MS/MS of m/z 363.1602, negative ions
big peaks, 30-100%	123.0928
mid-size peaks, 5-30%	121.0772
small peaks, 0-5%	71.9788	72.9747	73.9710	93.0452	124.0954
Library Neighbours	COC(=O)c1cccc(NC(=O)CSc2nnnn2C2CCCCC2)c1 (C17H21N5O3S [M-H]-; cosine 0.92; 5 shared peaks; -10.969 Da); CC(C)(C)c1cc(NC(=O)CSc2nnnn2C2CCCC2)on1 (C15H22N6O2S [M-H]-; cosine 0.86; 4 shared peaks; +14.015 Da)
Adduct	[M-H]-
Formula	C16H24N6O2S
Precursor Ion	C16H23N6O2S-
Smiles	CC(C)(C)c1cc(NC(=O)CSc2nnnn2C2CCCCC2)on1
Instrument	Bruker timsTOF Pro 2
Collision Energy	60 eV
Ccs	186.8
